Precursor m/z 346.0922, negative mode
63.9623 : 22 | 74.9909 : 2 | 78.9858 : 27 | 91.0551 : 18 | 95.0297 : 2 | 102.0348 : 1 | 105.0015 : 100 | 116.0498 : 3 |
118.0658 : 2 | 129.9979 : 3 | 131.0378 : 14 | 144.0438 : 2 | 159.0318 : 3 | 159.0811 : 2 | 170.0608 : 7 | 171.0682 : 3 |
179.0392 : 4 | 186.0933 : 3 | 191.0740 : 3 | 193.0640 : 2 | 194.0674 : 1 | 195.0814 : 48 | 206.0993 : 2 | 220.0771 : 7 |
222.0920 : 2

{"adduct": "[M-H]-", "candidate_formulas": "C9H20F2N5O3PS (+0.6 ppm), C18H18FNO3S (+1.0 ppm), C11H26NO5PS2 (+1.4 ppm), C19H11F2N5 (+3.5 ppm), C12H27Cl2N3S2 (-8.3 ppm); 82 CHNOPSFCl formulas within 10 ppm", "formula": "C18H18FNO3S", "smiles": "O=C(NC(Cc1ccccc1)c1ccccc1F)C1CCS1(=O)=O", "instrument": "Bruker timsTOF Pro 2", "collision_energy": "40 eV", "ccs": "178.3"}
